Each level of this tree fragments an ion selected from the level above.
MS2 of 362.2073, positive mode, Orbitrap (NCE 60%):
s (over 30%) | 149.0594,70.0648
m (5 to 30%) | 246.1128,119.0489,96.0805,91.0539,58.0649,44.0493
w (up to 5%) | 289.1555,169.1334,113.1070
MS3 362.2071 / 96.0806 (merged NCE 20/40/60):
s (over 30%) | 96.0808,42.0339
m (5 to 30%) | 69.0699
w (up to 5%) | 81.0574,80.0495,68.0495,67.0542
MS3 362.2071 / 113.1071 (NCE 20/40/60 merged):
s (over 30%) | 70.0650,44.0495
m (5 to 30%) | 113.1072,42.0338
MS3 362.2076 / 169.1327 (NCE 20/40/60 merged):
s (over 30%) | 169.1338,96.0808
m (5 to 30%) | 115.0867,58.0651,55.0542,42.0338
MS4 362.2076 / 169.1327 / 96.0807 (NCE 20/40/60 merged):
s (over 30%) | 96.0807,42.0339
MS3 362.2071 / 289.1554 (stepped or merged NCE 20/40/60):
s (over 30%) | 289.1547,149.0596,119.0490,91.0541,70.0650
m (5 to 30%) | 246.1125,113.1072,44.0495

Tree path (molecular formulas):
C19H28N3O4+, minus C13H18N2O4 gives C6H10N+
C19H28N3O4+, minus C13H15NO4 gives C6H13N2+
C19H28N3O4+, minus C10H11NO3 gives C9H17N2O+, minus C3H7NO gives C6H10N+
C19H28N3O4+, minus C3H7NO gives C16H21N2O3+
ADDUCT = [M+H]+
FORMULA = C19H27N3O4
SMILES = CC(C(=O)NC1CCN(CC(=O)N(C)C)CC1)c1ccc2c(c1)OCO2
